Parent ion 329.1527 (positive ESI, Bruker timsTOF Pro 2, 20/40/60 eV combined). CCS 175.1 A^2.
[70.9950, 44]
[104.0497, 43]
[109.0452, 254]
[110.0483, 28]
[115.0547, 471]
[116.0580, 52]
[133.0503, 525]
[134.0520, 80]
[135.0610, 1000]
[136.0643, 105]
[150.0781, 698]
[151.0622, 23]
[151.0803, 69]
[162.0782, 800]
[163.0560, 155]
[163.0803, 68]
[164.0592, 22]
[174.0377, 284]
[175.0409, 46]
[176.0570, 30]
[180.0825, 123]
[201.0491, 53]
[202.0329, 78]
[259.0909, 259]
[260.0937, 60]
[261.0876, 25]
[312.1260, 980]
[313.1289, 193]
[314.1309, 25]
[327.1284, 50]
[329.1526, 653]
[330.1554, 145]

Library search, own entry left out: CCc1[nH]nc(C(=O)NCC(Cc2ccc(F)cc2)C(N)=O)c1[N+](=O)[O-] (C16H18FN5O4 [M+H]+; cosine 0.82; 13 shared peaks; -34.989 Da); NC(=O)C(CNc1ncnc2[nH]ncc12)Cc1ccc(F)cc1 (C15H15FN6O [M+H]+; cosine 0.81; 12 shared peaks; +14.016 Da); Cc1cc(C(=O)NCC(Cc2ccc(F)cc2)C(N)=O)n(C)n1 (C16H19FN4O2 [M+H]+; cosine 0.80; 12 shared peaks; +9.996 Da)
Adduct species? [M+H]+
Based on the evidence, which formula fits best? C16H17FN6O
What's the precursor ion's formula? C16H18FN6O+
Which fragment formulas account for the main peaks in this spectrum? 312.1260 C16H15FN5O+, 180.0825 C10H11FNO+, 163.0560 C10H8FO+, 135.0610 C9H8F+, 133.0503 C6H5N4+, 115.0547 C9H7+, 109.0452 C7H6F+
Structure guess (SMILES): Cn1ncc2c(NCC(Cc3ccc(F)cc3)C(N)=O)ncnc21
